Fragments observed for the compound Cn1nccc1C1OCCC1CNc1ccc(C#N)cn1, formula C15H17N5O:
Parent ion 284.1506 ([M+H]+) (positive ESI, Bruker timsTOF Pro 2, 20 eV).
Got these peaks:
BEGIN PEAKS
132.0561	24 [C7H6N3+]
153.1029	100 [C8H13N2O+]
165.1028	10 [C9H13N2O+]
284.1513	3 [C15H18N5O+]
END PEAKS
Collision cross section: 167.8
